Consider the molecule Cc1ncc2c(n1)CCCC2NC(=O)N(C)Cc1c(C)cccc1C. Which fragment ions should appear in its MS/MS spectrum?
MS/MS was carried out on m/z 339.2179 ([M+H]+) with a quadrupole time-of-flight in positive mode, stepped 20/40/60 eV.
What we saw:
77.040,6 (C6H5+);79.055,8;106.066,11 (C7H8N+);119.086,35 (C9H11+);145.077,20 (C9H9N2+);147.093,97 (C9H11N2+);150.128,6 (C10H16N+);190.098,60 (C10H12N3O+);339.218,100 (C20H27N4O+)
Collision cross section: 180.7
